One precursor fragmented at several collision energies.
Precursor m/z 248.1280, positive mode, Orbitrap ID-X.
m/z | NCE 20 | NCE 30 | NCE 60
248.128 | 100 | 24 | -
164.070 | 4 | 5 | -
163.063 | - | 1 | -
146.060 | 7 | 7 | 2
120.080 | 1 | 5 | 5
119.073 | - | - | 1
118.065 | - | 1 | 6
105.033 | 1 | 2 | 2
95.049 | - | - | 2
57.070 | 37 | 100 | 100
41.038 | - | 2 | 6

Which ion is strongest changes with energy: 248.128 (C14H18NO3+) at the low end, 57.070 (C4H9+) at the high end.
1. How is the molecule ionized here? [M+H]+
2. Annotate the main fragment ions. 57.070 C4H9+
3. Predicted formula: C14H17NO3
4. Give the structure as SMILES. c1(C(=O)O)ccc2c(c1)CCN2C(=O)C(C)(C)C
